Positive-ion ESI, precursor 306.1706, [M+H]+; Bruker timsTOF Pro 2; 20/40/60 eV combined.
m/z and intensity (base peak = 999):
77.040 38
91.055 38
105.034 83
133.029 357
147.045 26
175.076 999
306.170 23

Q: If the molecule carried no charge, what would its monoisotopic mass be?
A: 305.1627
Q: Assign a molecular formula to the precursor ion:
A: C17H24NO4+
Q: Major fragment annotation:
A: 175.076 C11H11O2+, 133.029 C8H5O2+, 105.034 C7H5O+, 91.055 C7H7+, 77.040 C6H5+
Q: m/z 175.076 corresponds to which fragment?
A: C11H11O2+
Q: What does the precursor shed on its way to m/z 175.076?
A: C6H13NO2
Q: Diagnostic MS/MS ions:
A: 105.034 = benzoyl; 91.055 = benzyl/tropylium; 77.040 = phenyl
Q: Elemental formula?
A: C17H23NO4
Q: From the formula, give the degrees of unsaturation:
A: 7
Q: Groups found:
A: carboxylic acid; amide; benzene ring
Q: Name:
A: 3-[1-(2,2-dimethyl-2,3-dihydro-1-benzofuran-7-yl)-N-(propan-2-yl)formamido]propanoic acid
Q: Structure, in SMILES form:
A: c12cccc(C(=O)N(CCC(=O)O)C(C)C)c1OC(C)(C)C2
